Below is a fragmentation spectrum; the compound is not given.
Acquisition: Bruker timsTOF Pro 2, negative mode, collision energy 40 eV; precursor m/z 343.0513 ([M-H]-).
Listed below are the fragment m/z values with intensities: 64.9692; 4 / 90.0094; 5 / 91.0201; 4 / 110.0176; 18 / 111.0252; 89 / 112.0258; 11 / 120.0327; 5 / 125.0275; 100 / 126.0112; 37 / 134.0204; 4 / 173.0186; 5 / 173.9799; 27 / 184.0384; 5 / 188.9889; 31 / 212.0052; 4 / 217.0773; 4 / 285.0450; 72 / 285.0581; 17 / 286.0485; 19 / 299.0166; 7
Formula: C12H13FN4O5S
Smiles: c1c(S(=O)(=O)NCc2cnnn2C)ccc(OCC(=O)O)c1F
Name: 2-(2-fluoro-4-{[(1-methyl-1H-1,2,3-triazol-5-yl)methyl]sulfamoyl}phenoxy)acetic acid
